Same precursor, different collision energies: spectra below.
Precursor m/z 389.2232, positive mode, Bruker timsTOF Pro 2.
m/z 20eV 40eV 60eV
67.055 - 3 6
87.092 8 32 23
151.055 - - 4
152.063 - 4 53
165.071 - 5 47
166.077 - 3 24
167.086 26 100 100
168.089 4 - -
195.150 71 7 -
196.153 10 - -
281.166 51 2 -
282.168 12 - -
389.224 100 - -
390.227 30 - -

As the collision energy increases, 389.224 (C25H29N2O2+) gives way to 167.086 (C13H11+) as the dominant ion.
adduct	[M+H]+
formula	C25H28N2O2
smiles	O=C(CC1C=CCC1)N1CCN(C(=O)C(c2ccccc2)c2ccccc2)CC1
